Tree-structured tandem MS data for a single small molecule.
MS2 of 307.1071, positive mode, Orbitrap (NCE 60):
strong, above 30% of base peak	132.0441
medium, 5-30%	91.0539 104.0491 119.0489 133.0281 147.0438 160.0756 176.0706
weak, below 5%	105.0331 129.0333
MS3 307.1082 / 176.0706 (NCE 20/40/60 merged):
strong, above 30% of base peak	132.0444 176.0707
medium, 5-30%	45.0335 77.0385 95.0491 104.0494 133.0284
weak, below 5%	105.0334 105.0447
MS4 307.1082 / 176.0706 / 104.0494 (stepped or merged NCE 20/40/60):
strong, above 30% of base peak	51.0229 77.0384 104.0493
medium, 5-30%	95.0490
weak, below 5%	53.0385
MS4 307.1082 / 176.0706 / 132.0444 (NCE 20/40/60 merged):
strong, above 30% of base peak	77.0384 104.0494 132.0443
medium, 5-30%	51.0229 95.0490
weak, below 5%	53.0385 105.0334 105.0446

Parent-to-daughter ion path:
C18H15N2O3+, minus C8H5NO gives C10H10NO2+, minus C3H4O2 gives C7H6N+
C18H15N2O3+, minus C8H5NO gives C10H10NO2+, minus C2H4O gives C8H6NO+
1. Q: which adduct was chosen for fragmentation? [M+H-H2O]+
2. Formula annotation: C18H16N2O4
3. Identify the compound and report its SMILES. O=C1c2ccccc2C(O)N1CCN1C(=O)c2ccccc2C1O
